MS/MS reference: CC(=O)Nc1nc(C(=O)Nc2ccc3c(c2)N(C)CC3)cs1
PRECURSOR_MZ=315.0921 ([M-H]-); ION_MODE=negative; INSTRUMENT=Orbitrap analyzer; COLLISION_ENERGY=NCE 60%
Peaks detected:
```
- 40.019 [11]
- 57.975 [100]
- 64.006 [4]
- 65.014 [9]
- 70.983 [4]
- 71.991 [4]
- 83.025 [7]
- 107.024 [9]
```
